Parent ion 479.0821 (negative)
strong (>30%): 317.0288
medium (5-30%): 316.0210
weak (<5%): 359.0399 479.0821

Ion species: [M-H]-. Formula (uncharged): C21H20O13. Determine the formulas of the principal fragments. 317.0288 C15H9O8-; 316.0210 C15H8O8-. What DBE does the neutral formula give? 12. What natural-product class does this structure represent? Shikimates and Phenylpropanoids > Flavonoids. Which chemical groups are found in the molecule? phenol, alcohol, glycoside, benzene ring. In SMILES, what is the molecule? O=c1c(O)c(-c2ccc(O)c(O)c2)oc2cc(OC3OC(CO)C(O)C(O)C3O)c(O)c(O)c12. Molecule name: Quercetagitrin. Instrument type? Orbitrap ID-X. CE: 30% (normalized).
